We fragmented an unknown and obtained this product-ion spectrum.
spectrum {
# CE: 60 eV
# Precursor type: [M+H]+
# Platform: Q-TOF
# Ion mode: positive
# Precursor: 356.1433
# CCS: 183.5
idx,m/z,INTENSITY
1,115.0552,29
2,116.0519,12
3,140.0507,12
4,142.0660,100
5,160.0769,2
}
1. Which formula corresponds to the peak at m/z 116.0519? C5H10NS+
2. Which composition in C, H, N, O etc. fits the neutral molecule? C19H21N3O2S
3. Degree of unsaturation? 11
4. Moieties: amide, thioether, benzene ring, pyridine, pyrrolidine
5. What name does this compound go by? 4-methyl-2-[4-(pyrrolidine-1-carbonyl)-1,3-thiazolidine-3-carbonyl]quinoline
6. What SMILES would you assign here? C1CCN(C(=O)C2CSCN2C(=O)c2cc(C)c3ccccc3n2)C1
